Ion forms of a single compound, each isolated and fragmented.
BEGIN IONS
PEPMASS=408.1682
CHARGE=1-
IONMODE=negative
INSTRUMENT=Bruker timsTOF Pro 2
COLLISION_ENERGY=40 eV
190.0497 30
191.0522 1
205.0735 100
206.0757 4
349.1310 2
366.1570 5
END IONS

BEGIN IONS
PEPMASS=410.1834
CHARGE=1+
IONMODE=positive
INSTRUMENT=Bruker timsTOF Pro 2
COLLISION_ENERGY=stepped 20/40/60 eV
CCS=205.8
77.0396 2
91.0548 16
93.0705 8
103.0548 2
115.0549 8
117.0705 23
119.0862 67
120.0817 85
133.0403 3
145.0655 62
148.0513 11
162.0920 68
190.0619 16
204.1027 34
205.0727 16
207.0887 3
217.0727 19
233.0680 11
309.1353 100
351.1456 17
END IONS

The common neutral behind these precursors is 409.1755 from 408.1682 as [M-H]-, 409.1761 from 410.1834 as [M+H]+.
FORMULA: C21H23N5O4
FRAGMENTS: from the [M-H]- precursor, 366.1570 C19H20N5O3-, 205.0735 C9H9N4O2-
SMILES: C(C)(=O)NC(CC(=O)Nc1cnc2c(c1)c(=O)n(C)c(=O)n2C)c1ccc(C)cc1
NAME: N-{1,3-dimethyl-2,4-dioxo-1H,2H,3H,4H-pyrido[2,3-d]pyrimidin-6-yl}-3-acetamido-3-(4-methylphenyl)propanamide
